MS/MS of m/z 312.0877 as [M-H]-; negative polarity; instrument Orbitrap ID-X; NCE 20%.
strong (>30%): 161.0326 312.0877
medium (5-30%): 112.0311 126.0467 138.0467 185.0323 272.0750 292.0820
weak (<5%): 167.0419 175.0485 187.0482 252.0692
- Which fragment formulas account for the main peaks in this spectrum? 292.0820 C13H9F3N5-, 161.0326 C6H4F3N2-, 138.0467 C6H5FN3-, 126.0467 C5H5FN3-, 112.0311 C4H3FN3-
- Fragment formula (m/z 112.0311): C4H3FN3-
- From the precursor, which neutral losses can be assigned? FH (hydrogen fluoride) to 292.0820
- Candidate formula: C13H11F4N5
- Structure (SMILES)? Fc1cncnc1NC1CN(c2cc(C(F)(F)F)ccn2)C1
